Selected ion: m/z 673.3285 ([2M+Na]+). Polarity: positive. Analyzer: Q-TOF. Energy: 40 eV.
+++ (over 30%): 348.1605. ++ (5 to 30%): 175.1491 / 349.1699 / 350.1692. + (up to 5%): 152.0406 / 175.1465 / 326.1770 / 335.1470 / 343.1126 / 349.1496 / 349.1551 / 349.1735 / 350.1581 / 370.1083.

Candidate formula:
C17H27NO3S
Formula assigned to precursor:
C34H54N2NaO6S2+
Hydrogen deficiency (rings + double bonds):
5
Deduced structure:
CC(C)c1ccc(C(NC(=O)C(C)S(C)(=O)=O)C(C)C)cc1
